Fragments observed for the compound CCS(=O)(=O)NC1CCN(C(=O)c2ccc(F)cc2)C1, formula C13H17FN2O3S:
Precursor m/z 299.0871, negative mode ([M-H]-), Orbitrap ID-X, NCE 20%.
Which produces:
m/z,I(rel)
63.962,0.02
64.970,0.05
93.001,0.07
108.012,0.11
207.092,0.02
271.054,0.17
299.085,1.00
